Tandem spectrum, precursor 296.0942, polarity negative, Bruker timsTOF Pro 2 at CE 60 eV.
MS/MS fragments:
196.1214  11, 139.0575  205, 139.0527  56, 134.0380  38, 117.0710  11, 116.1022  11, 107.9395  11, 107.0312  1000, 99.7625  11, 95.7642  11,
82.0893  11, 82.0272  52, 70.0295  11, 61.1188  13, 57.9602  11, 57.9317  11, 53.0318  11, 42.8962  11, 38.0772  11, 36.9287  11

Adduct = [M-H]-
Precursor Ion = C14H15FNO5-
Fragments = 139.0575 C8H8FO-; 107.0312 C7H4F-
Formula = C14H16FNO5
Groups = carboxylic acid, amide, methoxy, benzene ring, morpholine, aryl fluoride
Smiles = COCc1cc(C(=O)N2CCOC(C(=O)O)C2)ccc1F
